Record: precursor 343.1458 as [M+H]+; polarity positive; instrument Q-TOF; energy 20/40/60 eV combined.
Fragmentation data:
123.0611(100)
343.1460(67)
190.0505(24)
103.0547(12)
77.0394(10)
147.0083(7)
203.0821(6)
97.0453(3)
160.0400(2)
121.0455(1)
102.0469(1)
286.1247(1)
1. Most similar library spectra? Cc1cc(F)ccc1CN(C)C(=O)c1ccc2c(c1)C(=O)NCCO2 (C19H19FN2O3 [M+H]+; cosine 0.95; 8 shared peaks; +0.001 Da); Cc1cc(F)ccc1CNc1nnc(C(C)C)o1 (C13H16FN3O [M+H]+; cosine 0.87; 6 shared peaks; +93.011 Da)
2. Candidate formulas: C12H19FN8OS (-0.4 ppm), C19H19FN2O3 (+1.6 ppm), C16H29Cl2FS (+10.0 ppm); 65 CHNOPSFCl formulas within 10 ppm
3. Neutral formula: C19H19FN2O3
4. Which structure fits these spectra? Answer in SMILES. N(C)(Cc1cc(C)ccc1F)C(=O)c1ccc2c(c1)C(=O)NCCO2
